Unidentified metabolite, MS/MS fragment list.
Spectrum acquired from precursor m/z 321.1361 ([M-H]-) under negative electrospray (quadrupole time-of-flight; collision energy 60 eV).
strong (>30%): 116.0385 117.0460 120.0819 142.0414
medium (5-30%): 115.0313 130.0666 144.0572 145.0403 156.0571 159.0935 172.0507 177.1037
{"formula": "C18H18N4O2", "smiles": "C(=O)(NCC(=O)Nc1ccccc1CC)c1ccc2[nH]ncc2c1"}
